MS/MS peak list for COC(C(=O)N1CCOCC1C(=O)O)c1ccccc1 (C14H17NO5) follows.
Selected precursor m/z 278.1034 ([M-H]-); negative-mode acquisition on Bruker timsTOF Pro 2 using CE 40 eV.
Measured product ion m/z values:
(130.0507,100)
(77.0384,86)
(149.0242,48)
(121.0645,32)
(174.0667,18)
(165.0573,15)
(105.0327,13)
(102.0557,9)
(91.0277,8)
(119.0492,8)
(147.0444,6)
(117.0345,5)
